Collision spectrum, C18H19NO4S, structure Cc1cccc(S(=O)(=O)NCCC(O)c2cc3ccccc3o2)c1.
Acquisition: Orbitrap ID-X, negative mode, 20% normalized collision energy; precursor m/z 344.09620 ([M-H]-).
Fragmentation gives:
117.03487 3
133.06604 3
155.01746 22
161.06097 72
170.02835 22
173.06108 8
226.05487 60
344.09753 100
